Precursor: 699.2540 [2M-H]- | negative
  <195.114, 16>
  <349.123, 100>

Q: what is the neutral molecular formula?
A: C17H22N2O4S
Q: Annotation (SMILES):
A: O=C(O)CC(NC(=O)C1CC(=O)N(C2CCCC2)C1)c1cccs1
Q: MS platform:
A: Bruker timsTOF Pro 2
Q: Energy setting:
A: 40 eV
Q: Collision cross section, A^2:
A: 253.9
